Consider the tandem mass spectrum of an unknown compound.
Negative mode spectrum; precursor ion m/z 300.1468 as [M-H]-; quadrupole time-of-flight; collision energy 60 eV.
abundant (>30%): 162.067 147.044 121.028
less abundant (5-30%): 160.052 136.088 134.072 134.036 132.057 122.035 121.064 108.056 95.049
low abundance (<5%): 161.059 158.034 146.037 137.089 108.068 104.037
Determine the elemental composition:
C15H19N5O2
Elucidated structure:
Cc1noc(C2CC2)c1NC(=O)Nc1cc(C2CC2C)n[nH]1
Title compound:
1-(5-cyclopropyl-3-methyl-1,2-oxazol-4-yl)-3-[3-(2-methylcyclopropyl)-1H-pyrazol-5-yl]urea
